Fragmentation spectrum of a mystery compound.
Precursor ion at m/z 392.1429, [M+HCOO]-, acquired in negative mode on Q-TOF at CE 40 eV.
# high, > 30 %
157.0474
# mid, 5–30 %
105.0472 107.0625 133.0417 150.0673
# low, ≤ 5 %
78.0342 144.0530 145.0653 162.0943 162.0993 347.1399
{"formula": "C18H19F2N3O2", "smiles": "C1Cc2cc(OC(F)F)ccc2C(NC(=O)NCc2cccnc2)C1"}
